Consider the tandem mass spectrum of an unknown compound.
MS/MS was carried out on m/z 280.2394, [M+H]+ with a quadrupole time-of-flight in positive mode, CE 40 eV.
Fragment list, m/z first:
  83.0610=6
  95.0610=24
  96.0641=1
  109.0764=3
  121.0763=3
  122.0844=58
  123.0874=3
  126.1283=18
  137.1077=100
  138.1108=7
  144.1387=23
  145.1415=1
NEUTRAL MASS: 279.2311
PRECURSOR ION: C16H30N3O+
FRAGMENTS: 144.1387 C8H18NO+; 137.1077 C8H13N2+; 122.0844 C7H10N2+
FORMULA: C16H29N3O
RDBE: 4
GROUPS: alcohol; tertiary amine; pyrazole
SMILES: CC1(C)CC(O)CCN(Cc2c[nH]nc2C(C)(C)C)C1
